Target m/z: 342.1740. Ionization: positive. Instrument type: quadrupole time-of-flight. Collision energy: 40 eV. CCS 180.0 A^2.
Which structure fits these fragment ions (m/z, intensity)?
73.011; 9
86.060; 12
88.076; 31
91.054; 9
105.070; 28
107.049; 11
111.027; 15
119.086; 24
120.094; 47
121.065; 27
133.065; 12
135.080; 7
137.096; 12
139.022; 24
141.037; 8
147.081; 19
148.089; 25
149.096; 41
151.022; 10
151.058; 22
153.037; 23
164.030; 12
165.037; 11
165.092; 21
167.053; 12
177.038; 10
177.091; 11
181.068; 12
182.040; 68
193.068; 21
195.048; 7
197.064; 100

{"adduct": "[M+H]+", "formula": "C17H27NO4S", "smiles": "CCCOc1cc(C)c(C(C)C)cc1S(=O)(=O)N1CCOCC1", "name": "4-[4-methyl-5-(propan-2-yl)-2-propoxybenzenesulfonyl]morpholine"}
